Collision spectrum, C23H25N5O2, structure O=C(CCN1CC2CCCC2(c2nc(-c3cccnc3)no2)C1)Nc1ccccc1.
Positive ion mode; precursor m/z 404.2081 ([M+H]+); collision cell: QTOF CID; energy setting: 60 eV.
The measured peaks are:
TALL (>30%): 132.0563
MEDIUM (5-30%): 78.0347 / 95.0864 / 122.0971 / 146.0355 / 269.1406
SHORT (<5%): 93.0709 / 120.0564
CCS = 199.0
